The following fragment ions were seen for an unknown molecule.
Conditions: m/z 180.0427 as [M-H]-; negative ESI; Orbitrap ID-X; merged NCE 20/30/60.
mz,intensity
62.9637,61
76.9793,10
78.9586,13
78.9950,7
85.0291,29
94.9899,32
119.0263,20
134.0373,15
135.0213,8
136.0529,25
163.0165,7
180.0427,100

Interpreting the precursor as [M-H]- gives M = 180.0427 + 1.0073, i.e. 181.0500 Da.
2 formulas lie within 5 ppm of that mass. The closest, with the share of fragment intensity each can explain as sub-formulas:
C5H12NO4P -2.3 ppm, 100%
C6H12ClNO3 -3.3 ppm, 60%
Fragment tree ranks C5H12NO4P first (-2.3 ppm, RDBE 1).
Fragments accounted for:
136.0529 C4H11NO2P-, loss of carbon dioxide (CO2)
135.0213 C4H8O3P-, loss of CH3NO
134.0373 C4H9NO2P-, loss of formic acid (or H2O + CO) (CH2O2)
119.0263 C4H8O2P-, loss of CH3NO2
85.0291 C4H5O2-, loss of CH6NO2P
78.9950 CH4O2P-, loss of C4H7NO2
78.9586 O3P-, loss of C5H11NO
76.9793 CH2O2P-, loss of C4H9NO2
62.9637 O2P-, loss of C5H11NO2
Biosynthetic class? Amino acids and Peptides / Small peptides / Aminoacids
Natural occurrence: Streptomyces hygroscopicus, Streptomyces viridochromogenes
Compound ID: Phosphinothricin; molecular formula C5H12NO4P; SMILES CP(=O)(O)CCC(N)C(=O)O
Be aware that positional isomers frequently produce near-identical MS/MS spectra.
